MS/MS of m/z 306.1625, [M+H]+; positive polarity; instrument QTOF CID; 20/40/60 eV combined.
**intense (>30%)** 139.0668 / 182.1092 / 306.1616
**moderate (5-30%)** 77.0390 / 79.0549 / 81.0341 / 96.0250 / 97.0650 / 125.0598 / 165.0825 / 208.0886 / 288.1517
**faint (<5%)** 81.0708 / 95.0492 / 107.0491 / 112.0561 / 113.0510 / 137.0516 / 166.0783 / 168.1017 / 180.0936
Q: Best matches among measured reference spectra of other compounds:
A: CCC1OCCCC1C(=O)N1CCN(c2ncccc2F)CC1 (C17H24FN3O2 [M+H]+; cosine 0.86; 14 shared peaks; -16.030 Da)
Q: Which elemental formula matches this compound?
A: C16H20FN3O2
Q: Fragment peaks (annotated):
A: 288.1517 C16H19FN3O+, 208.0886 C10H11FN3O+, 182.1092 C9H13FN3+, 139.0668 C7H8FN2+, 125.0598 C7H9O2+, 97.0650 C6H9O+, 96.0250 C5H3FN+, 77.0390 C6H5+
Q: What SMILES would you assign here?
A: O=C(C1CC2CCC1O2)N1CCN(c2ccc(F)cn2)CC1
Q: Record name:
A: rac-1-(5-fluoropyridin-2-yl)-4-[(1R,2S,4S)-7-oxabicyclo[2.2.1]heptane-2-carbonyl]piperazine
